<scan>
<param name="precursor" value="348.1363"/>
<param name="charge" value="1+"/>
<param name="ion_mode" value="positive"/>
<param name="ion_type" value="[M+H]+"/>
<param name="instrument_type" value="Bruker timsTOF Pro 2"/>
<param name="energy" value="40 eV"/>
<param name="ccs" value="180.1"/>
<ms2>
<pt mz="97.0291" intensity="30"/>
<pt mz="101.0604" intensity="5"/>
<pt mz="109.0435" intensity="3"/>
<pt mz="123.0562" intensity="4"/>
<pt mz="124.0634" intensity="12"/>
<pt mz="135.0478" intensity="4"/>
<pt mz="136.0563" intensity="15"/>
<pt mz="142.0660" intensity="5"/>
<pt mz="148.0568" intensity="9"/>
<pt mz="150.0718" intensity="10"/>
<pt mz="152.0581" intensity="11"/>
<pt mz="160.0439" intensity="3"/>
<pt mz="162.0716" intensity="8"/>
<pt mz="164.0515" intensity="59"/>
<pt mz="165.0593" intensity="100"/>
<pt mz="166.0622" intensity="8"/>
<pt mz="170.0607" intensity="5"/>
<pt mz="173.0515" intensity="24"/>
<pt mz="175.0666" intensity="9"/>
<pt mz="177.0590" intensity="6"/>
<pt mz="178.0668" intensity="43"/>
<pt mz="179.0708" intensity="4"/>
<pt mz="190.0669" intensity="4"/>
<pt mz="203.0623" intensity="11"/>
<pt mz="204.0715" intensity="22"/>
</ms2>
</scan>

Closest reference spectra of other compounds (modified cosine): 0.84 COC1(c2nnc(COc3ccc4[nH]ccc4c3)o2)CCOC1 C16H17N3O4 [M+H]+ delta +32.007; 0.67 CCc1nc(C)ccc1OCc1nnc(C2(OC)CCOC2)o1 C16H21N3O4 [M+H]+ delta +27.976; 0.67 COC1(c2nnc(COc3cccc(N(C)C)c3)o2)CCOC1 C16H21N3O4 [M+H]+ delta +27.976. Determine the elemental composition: C17H18FN3O4. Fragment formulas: 178.0668 C10H9FNO+, 165.0593 C9H8FNO+, 164.0515 C9H7FNO+, 152.0581 C7H8N2O2+, 150.0718 C9H9FN+, 148.0568 C9H7FN+, 136.0563 C8H7FN+, 124.0634 C6H8N2O+. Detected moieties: methoxy; benzene ring; indole; aryl fluoride. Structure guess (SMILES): COC1(c2nnc(COc3ccc4[nH]c(C)cc4c3F)o2)CCOC1.
